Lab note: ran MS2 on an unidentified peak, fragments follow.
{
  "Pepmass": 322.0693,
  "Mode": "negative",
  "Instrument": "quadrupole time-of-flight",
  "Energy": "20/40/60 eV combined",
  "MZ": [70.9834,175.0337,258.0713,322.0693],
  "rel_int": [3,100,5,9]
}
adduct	[M-H]-
neutral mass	323.0762
precursor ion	C14H16N3O2S2-
fragments	258.0713 C13H12N3OS-; 175.0337 C9H7N2S-
formula	C14H17N3O2S2
rdbe	8
groups	urea, benzene ring
smiles	CC(CS(C)=O)NC(=O)Nc1cc(-c2ccccc2)ns1
